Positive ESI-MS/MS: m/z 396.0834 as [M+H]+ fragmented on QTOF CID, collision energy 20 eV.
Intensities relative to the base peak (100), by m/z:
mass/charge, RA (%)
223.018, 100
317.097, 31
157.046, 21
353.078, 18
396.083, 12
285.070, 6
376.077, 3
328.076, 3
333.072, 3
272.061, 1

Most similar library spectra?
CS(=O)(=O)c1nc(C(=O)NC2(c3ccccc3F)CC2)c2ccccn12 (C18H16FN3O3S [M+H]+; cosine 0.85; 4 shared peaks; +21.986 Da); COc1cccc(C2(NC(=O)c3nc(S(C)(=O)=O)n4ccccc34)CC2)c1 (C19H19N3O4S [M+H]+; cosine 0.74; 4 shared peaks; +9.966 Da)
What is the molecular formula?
C17H15F2N3O4S
Peak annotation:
317.097 C16H13F2N3O2+, 157.046 C8H7F2O+
Proposed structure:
CS(=O)(=O)c1nc(C(=O)NCc2cccc(OC(F)F)c2)c2ccccn12
